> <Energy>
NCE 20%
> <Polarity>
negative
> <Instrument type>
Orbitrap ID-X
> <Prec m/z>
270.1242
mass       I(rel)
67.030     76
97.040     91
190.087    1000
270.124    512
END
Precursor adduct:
[M-H]-
Candidate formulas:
C7H21N5O4S (+0.2 ppm), C10H18ClN7 (+0.9 ppm), C15H17N3O2 (-2.2 ppm), C10H17F4N3O (+2.6 ppm), C8H14FN9O (+3.5 ppm); 8 CHNOPSFCl formulas within 5 ppm
What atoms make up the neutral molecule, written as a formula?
C15H17N3O2
Best-matching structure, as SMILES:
C(=O)(NCc1ccn[nH]1)c1ccc2c(c1)C(C)(C)CO2
